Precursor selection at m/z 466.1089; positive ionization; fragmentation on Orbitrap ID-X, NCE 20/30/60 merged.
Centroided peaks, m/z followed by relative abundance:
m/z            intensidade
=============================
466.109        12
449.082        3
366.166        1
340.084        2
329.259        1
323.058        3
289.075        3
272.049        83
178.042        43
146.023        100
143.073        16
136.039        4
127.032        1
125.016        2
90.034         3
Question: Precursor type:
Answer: [M+H]+
Question: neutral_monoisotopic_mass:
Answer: 465.1026
Question: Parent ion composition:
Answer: C23H21ClN5O2S+
Question: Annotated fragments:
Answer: 272.049 C13H10N3O2S+, 178.042 C10H9ClN+, 146.023 C8H4NO2+
Question: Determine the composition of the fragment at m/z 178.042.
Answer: C10H9ClN+
Question: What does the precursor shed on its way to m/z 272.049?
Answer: C10H11ClN2
Question: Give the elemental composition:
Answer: C23H20ClN5O2S
Question: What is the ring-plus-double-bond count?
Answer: 16
Question: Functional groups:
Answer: amide, benzene ring, indole, aryl chloride
Question: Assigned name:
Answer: N-(3-{[2-(5-CHLORO-1H-INDOL-3-YL)ETHYL]CARBAMOYL}PHENYL)-5-CYCLOPROPYL-1,3,4-THIADIAZOLE-2-CARBOXAMIDE
Question: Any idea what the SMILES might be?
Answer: O=C(NCCc1c[nH]c2ccc(Cl)cc12)c1cccc(NC(=O)c2nnc(C3CC3)s2)c1
